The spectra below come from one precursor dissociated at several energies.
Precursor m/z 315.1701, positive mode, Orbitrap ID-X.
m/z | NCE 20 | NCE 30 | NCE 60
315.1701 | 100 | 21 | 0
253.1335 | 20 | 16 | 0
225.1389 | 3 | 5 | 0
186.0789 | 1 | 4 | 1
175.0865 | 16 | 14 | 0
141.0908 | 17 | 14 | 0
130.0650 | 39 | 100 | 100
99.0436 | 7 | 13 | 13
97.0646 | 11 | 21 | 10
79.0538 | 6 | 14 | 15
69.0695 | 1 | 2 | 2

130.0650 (C9H8N+) becomes the base peak at high energy, while 315.1701 (C18H23N2O3+) holds that role at low energy.
Name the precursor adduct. [M+H]+. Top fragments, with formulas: 253.1335 C16H17N2O+, 175.0865 C10H11N2O+, 141.0908 C8H13O2+, 130.0650 C9H8N+, 99.0436 C5H7O2+, 97.0646 C6H9O+, 79.0538 C6H7+. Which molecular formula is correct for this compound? C18H22N2O3. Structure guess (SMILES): O=C(Cn1ccc2ccccc21)NC1CCC2OCCOC2C1.
